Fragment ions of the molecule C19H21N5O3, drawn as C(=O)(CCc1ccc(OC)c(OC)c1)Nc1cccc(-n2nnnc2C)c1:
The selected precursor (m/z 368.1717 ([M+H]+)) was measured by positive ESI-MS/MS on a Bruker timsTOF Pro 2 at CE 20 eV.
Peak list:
m/z | rel_int | Annotation
:-: | :-: | :-:
147.0800 | 2 | C10H11O+
148.0874 | 90 | 
151.0758 | 100 | C9H11O2+
165.0914 | 3 | C10H13O2+
175.0752 | 5 | C11H11O2+
176.0926 | 9 | C8H10N5+
193.0862 | 13 | C11H13O3+
322.1544 | 11 | 
325.1550 | 67 | 
340.1650 | 7 | 
368.1717 | 46 | C19H22N5O3+
